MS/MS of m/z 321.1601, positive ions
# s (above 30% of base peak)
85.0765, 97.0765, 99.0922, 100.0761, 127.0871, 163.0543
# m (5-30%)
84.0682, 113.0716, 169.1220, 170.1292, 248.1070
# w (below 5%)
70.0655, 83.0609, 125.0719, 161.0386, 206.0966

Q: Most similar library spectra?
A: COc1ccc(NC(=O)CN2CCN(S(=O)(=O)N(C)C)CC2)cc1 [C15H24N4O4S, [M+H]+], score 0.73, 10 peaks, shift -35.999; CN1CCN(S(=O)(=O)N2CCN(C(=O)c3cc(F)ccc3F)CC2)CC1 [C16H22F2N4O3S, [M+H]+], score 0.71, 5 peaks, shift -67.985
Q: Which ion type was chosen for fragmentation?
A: [M+H]+
Q: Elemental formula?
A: C12H24N4O4S
Q: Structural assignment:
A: CCNC(=O)CN1CCN(S(=O)(=O)N2CCOCC2)CC1
Q: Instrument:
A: Bruker timsTOF Pro 2
Q: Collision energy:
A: 40 eV
Q: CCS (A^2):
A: 177.4
